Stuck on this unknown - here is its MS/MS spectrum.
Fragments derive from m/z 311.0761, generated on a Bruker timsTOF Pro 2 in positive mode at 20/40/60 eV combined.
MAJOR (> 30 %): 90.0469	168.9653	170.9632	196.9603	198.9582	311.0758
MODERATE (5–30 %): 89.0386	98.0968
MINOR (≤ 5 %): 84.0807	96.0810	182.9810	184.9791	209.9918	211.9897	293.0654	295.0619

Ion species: [M+H]+. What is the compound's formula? C14H19BrN2O. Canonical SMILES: Cc1c(Br)cccc1C(=O)NCC1CCCNC1.
